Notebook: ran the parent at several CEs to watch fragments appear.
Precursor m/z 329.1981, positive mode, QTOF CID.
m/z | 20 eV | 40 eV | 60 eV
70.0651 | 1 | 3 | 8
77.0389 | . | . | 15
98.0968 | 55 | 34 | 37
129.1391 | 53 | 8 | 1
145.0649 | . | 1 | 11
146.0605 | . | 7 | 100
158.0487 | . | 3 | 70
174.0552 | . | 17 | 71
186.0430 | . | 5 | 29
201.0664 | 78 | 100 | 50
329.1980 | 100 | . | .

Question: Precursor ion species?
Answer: [M+H]+
Question: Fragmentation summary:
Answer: 201.0664 C11H9N2O2+, 186.0430 C10H6N2O2+, 158.0487 C9H6N2O+, 129.1391 C7H17N2+, 98.0968 C6H12N+, 77.0389 C6H5+
Question: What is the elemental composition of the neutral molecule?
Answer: C18H24N4O2
Question: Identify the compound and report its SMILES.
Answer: COc1ccc(-c2n[nH]cc2C(=O)N(C)C2CCN(C)CC2)cc1
